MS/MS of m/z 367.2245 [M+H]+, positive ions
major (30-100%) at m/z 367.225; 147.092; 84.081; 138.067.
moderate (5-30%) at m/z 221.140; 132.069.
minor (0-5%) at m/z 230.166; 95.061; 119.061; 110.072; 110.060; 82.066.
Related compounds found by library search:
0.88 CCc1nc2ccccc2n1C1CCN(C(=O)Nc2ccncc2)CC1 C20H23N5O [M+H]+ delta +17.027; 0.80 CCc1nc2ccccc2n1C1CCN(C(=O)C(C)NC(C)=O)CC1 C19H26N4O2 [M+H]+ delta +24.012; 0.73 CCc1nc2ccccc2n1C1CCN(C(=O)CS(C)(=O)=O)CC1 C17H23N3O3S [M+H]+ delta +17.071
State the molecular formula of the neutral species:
C20H26N6O
Main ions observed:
147.092 C9H11N2+; 138.067 C6H8N3O+; 84.081 C5H10N+
Signature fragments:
84.081 = tetrahydropyridinium (piperidine type)
Output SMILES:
CCc1nc2ccccc2n1C1CCN(C(=O)Nc2cn(C)nc2C)CC1
Which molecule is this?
N-(1,3-dimethyl-1H-pyrazol-4-yl)-4-(2-ethyl-1H-1,3-benzodiazol-1-yl)piperidine-1-carboxamide
Which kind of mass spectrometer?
Bruker timsTOF Pro 2
Energy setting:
20/40/60 eV combined
CCS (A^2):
195.1
